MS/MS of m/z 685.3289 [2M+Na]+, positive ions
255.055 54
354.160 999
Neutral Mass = 331.1696
Formula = C18H22FN3O2
Instrument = Bruker timsTOF Pro 2
Collision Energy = 60 eV
Ccs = 252.0
